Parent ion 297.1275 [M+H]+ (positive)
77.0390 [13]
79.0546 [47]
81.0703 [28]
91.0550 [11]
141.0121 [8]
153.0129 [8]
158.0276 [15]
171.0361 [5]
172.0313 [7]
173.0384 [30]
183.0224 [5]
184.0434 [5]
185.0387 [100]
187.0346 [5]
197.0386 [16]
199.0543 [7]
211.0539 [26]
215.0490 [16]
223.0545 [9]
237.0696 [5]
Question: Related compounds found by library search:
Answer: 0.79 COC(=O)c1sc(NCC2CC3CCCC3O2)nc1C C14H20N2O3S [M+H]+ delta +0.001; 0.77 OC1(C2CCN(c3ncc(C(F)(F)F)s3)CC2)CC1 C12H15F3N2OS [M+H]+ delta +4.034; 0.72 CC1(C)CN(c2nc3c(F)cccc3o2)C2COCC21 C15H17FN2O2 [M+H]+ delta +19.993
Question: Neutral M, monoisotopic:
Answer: 296.1195
Question: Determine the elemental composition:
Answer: C14H20N2O3S
Question: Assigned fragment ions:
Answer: 211.0539 C9H11N2O2S+, 197.0386 C8H9N2O2S+, 185.0387 C7H9N2O2S+, 81.0703 C6H9+, 79.0546 C6H7+
Question: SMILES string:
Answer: COC(=O)c1sc(NCC2CCC(C3CC3)O2)nc1C
Question: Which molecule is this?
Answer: methyl 2-{[(5-cyclopropyloxolan-2-yl)methyl]amino}-4-methyl-1,3-thiazole-5-carboxylate
Question: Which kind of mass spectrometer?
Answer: Bruker timsTOF Pro 2
Question: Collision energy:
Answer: 40 eV
Question: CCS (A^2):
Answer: 166.4
